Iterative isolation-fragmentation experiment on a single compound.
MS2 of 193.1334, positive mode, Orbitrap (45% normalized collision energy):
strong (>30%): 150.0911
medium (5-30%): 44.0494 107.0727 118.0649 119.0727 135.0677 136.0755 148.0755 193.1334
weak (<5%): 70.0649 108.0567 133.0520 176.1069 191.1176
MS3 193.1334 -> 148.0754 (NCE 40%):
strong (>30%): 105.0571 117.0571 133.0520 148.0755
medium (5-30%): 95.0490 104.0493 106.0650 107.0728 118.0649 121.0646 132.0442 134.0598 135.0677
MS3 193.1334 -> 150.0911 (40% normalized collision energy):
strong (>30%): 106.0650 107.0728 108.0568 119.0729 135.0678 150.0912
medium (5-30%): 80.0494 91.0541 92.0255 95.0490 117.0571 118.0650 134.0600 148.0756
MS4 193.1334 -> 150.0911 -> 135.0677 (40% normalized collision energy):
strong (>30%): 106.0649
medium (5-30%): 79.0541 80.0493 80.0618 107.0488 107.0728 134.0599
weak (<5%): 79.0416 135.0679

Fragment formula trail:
C11H17N2O+ -(C2H7N)-> C9H10NO+
C11H17N2O+ -(C2H5N)-> C9H12NO+ -(CH3)-> C8H9NO+
{"adduct": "[M+H]+", "formula": "C11H16N2O", "name": "1-(3-Methoxyphenyl)piperazine", "smiles": "COc1cccc(N2CCNCC2)c1"}
